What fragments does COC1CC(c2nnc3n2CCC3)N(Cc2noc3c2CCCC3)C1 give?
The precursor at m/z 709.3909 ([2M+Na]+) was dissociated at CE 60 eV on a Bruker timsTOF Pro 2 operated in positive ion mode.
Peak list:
m/z | height % | assignment
:--- | :--- | :---
221.1401 | 100 | C11H17N4O+
366.1901 | 47 | C18H25N5NaO2+
243.1224 | 22 | C11H16N4NaO+
110.0716 | 19 | C5H8N3+
189.1139 | 15 | C10H13N4+
112.0761 | 10 | C6H10NO+
136.0872 | 7 | C7H10N3+
257.1263 | 4 | C13H18N2NaO2+
80.0499 | 4 | C5H6N+
158.0676 | 3 | 
211.0950 | 3 | C10H12N4Na+
160.0877 | 2 | C9H10N3+
